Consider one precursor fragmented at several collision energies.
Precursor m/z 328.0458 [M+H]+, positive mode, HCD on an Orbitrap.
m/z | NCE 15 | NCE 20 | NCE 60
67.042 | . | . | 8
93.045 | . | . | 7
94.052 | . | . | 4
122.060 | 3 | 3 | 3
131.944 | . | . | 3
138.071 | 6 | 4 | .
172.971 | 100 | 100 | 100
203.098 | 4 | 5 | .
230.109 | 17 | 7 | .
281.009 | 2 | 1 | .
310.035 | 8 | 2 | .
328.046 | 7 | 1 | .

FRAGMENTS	230.109 C13H13FN3+, 172.971 C5H6BrN2+
FORMULA	C13H15BrFN3O
SMILES	Cn1ncc(Br)c1CNCC(O)c1ccccc1F
